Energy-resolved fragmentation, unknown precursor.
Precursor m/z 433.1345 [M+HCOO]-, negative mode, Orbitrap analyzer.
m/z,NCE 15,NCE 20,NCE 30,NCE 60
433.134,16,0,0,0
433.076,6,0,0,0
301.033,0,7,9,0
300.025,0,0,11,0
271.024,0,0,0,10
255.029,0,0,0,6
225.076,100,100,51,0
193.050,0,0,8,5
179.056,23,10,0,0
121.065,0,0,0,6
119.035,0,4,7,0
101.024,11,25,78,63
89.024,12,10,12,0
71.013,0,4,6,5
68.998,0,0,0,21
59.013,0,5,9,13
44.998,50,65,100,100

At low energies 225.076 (C11H13O5-) dominates the spectrum; 44.998 (CHO2-) does so at high energies.
fragments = 225.076 C11H13O5-; 179.056 C6H11O6-; 101.024 C4H5O3-; 89.024 C3H5O3-; 68.998 C3HO2-; 59.013 C2H3O2-; 44.998 CHO2-
formula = C17H24O10
np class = Terpenoids / Monoterpenoids
name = Verbenalin
smiles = COC(=O)C1=COC(OC2OC(CO)C(O)C(O)C2O)C2C(C)CC(=O)C12
main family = Verbenaceae
